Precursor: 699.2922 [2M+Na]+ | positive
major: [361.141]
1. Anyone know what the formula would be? C16H23ClN4O2
2. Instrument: Bruker timsTOF Pro 2
3. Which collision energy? stepped 20/40/60 eV
4. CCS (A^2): 270.2
